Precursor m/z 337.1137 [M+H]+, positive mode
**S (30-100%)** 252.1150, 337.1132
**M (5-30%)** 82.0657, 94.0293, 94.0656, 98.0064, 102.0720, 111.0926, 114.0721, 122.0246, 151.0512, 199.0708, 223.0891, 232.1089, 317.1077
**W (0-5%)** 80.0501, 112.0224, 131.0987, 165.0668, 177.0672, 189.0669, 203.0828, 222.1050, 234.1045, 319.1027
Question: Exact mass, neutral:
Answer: 336.1056
Question: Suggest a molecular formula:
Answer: C15H17FN4O2S
Question: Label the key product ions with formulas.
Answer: 252.1150 C12H15FN3O2+; 232.1089 C12H14N3O2+; 199.0708 C9H12FN2S+; 151.0512 C7H7N2O2+; 102.0720 C5H9FN+
Question: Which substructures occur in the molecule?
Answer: amide; tertiary amine; pyridine; pyrrolidine; thiazole
Question: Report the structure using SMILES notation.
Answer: s1ccnc1CN1CC(F)CC1CNC(=O)c1ncccc1O
Question: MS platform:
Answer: Bruker timsTOF Pro 2
Question: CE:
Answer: stepped 20/40/60 eV
Question: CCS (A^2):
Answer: 172.1
